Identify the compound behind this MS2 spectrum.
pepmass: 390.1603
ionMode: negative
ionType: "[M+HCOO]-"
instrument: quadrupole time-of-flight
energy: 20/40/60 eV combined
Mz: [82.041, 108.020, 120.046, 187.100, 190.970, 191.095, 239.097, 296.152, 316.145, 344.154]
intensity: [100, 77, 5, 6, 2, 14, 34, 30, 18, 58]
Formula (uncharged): C17H23N5OS
What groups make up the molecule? urea, thioether, pyridine, pyrazole
Elucidated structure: CSC1(CNC(=O)Nc2ccn(CCc3ccncc3)n2)CCC1
